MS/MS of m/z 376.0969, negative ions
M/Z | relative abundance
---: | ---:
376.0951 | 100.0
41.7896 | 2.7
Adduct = [M-H]-
Candidate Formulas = C16H21ClFNO6 (+0.1 ppm), C20H16ClN5O (-0.4 ppm), C10H16FN9O4S (+3.1 ppm); 61 CHNOPSFCl formulas within 5 ppm
Formula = C20H16ClN5O
Instrument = Orbitrap ID-X
Collision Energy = NCE 20%
